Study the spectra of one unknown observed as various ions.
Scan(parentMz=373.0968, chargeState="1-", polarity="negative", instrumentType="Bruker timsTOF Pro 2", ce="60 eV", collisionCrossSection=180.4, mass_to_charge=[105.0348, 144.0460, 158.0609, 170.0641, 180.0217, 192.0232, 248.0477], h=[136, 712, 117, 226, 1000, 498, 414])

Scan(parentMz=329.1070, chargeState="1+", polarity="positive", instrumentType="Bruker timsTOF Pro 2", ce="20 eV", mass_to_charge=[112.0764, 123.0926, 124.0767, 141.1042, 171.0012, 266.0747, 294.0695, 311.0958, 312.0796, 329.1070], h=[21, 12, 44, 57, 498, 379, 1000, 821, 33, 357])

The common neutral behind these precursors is 328.0986 from 373.0968 as [M+HCOO]-; 328.0997 from 329.1070 as [M+H]+.
- Neutral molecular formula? C15H18ClFN2O3
- Fragmentation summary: from the [M+HCOO]- precursor, 248.0477 C13H11ClNO2-, 180.0217 C9H7ClNO-, 158.0609 C10H8NO-, 144.0460 C9H6NO-
- Give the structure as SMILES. Cc1ccc(C(=O)N2CCCC(O)(CC(N)=O)C2)c(F)c1Cl
- Name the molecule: 2-[1-(3-chloro-2-fluoro-4-methylbenzoyl)-3-hydroxypiperidin-3-yl]acetamide
